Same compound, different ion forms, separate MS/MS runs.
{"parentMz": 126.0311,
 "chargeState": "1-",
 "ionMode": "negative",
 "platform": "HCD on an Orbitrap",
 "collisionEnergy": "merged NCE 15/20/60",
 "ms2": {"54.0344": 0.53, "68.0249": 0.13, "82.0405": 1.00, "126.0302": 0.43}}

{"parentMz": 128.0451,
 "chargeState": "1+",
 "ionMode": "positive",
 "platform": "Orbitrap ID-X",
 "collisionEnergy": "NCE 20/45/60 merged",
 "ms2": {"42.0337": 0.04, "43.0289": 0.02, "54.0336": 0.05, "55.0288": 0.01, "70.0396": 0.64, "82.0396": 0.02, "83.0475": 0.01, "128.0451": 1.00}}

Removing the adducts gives 127.0384 from 126.0311 as [M-H]-; 127.0378 from 128.0451 as [M+H]+.
From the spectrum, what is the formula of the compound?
C4H5N3O2
Annotate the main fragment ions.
from the [M-H]- precursor, 82.0405 C3H4N3-, 68.0249 C2H2N3-
Molecular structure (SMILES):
O=C(O)Cn1ccnn1
